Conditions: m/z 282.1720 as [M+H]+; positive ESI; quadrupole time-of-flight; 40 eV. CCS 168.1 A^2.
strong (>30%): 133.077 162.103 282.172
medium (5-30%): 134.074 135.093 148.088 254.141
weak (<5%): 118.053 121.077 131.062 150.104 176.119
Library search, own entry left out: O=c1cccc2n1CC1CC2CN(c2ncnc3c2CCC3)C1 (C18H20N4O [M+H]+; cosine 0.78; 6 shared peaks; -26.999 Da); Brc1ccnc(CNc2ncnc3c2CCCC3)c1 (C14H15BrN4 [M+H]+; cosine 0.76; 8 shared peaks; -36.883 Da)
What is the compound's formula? C16H19N5
rdbe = 10
Functional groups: pyrrolidine; pyrimidine
Q: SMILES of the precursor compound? c1cnc(C2CCN(c3ncnc4c3CCCC4)C2)cn1
Compound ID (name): 4-[3-(pyrazin-2-yl)pyrrolidin-1-yl]-5,6,7,8-tetrahydroquinazoline
